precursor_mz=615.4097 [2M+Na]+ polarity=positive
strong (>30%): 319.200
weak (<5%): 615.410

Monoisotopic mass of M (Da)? 296.2100. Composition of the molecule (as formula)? C16H28N2O3. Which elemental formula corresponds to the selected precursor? C32H56N4NaO6+. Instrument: Bruker timsTOF Pro 2. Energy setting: 20 eV. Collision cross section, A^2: 245.8.
